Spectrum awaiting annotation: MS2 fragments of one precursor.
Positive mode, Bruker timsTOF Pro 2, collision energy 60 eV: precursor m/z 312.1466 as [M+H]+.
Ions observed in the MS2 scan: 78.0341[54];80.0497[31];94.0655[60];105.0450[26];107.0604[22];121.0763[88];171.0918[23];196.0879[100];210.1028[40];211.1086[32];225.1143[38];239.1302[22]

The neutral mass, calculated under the [M+H]+ assumption, is 312.1466 - 1.0073 = 311.1393 Da.
Candidate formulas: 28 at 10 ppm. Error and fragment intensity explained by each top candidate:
C13H18FN5O3 -0.1 ppm, 85%
C16H17N5O2 +3.5 ppm, 94%
C11H15F2N9 -8.1 ppm, 94%
Both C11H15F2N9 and C16H17N5O2 rationalize the MS/MS pattern to the same extent, and the correct formula is C16H17N5O2 (+3.5 ppm, RDBE 11).
Candidate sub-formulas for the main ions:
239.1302 C14H15N4+, loss of C2H3NO2
225.1143 C13H13N4+, loss of C3H5NO2
210.1028 C13H12N3+, loss of C3H6N2O2
196.0879 C12H10N3+, loss of C4H8N2O2
121.0763 C7H9N2+, loss of C9H9N3O2
80.0497 C5H6N+, loss of C11H12N4O2
78.0341 C5H4N+, loss of C11H14N4O2
Interpreted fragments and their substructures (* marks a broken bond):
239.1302 *CN(C*)c1nc(-c2ccccn2)nc2c1CCC2
196.0879 *c1nc(-c2ccccn2)nc2c1CCC2
121.0763 *c1nc(*)c2c(n1)CCC2
80.0497 *c1ccccn1
This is 3-hydroxy-1-[2-(pyridin-2-yl)-5H,6H,7H-cyclopenta[d]pyrimidin-4-yl]azetidine-3-carboxamide (C16H17N5O2): c1cccc(-c2nc3c(c(N4CC(O)(C(N)=O)C4)n2)CCC3)n1
